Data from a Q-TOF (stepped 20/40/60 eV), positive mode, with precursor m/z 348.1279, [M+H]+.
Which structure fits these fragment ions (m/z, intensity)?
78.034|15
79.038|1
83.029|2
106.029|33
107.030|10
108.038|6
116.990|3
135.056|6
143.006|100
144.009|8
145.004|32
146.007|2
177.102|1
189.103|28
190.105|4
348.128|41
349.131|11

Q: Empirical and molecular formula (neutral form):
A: C18H19ClFN3O
Q: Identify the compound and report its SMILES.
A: O=C(c1ccncc1)N1CCC(NCc2ccc(Cl)c(F)c2)CC1
